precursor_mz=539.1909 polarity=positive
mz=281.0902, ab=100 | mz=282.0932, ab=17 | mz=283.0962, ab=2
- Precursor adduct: [2M+Na]+
- Formula: C14H14N2O3
- The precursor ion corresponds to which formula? C28H28N4NaO6+
- Determine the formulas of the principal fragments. 281.0902 C14H14N2NaO3+
- Instrument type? Bruker timsTOF Pro 2
- Energy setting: 20 eV
- Collision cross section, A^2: 236.5
